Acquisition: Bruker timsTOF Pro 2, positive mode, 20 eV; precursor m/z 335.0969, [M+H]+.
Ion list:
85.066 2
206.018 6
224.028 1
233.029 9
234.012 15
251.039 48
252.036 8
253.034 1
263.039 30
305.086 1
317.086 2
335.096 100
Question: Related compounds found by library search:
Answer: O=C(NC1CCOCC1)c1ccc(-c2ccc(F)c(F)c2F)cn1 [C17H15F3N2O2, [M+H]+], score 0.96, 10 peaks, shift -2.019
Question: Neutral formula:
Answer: C17H16ClFN2O2
Question: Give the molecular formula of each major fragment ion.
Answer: 263.039 C13H9ClFN2O+, 251.039 C12H9ClFN2O+, 234.012 C12H6ClFNO+, 233.029 C12H7ClFN2+, 206.018 C11H6ClFN+
Question: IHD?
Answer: 10
Question: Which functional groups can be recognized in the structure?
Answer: amide, benzene ring, pyridine, aryl fluoride, aryl chloride
Question: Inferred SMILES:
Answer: O=C(NC1CCOCC1)c1ccc(-c2c(F)cccc2Cl)cn1
